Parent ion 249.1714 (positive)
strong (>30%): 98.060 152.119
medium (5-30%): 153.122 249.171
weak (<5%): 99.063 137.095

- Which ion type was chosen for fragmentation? [M+H]+
- Formula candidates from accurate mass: C13H20N4O (+1.7 ppm), C13H28S2 (+3.5 ppm), C11H25N2O2P (-5.0 ppm); 6 CHNOPSFCl formulas within 10 ppm
- MolecularFormula: C13H20N4O
- Loss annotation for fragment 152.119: C5H7NO
- Annotation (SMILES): CN1CC(Nc2nccc(C(C)(C)C)n2)CC1=O
- Instrument: Bruker timsTOF Pro 2
- Collision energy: 20 eV
- Collision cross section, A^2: 160.3
